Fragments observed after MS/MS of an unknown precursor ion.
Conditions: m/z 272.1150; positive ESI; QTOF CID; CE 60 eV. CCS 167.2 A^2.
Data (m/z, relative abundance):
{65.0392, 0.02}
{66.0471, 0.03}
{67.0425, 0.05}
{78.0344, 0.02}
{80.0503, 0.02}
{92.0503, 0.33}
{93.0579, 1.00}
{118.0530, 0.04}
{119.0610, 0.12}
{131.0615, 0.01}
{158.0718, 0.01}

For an [M+H]+ ion, the uncharged species has mass 272.1150 - 1.0073 = 271.1077 Da.
20 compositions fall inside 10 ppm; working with C13H13N5O2 (+2.9 ppm; RDBE 10).
Observed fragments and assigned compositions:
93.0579 C6H7N+, loss of C7H7N4O2
92.0503 C6H6N+, loss of C7H8N4O2
Assign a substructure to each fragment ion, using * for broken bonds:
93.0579 *Cc1ccncc1
92.0503 *Cc1ccncc1
In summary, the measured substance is Cn1c(=O)c2c(ncn2Cc2ccncc2)n(C)c1=O, of composition C13H13N5O2.
